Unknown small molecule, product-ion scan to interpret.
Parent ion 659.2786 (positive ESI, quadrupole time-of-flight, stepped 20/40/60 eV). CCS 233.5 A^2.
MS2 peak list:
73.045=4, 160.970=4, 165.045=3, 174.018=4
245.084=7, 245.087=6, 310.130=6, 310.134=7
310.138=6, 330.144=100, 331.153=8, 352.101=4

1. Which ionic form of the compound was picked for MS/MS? [2M+H]+
2. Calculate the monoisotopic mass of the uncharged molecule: 329.1351
3. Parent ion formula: C30H37F6N6O4+
4. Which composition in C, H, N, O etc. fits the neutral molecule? C15H18F3N3O2
5. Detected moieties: amide, lactam, pyridine, trifluoromethyl
6. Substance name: 1-propyl-4-[3-(trifluoromethyl)pyridine-4-carbonyl]-1,4-diazepan-2-one
7. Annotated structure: CCCN1CCCN(C(=O)c2ccncc2C(F)(F)F)CC1=O
